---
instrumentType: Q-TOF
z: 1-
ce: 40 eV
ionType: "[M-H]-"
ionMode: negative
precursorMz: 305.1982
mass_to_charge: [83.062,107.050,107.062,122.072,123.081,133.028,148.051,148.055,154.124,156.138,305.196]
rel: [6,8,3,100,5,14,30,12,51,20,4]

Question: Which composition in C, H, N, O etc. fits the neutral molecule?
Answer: C16H26N4O2
Question: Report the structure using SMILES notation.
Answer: CCCN(CC1CCCCO1)C(=O)Nc1cnc(CC)nc1
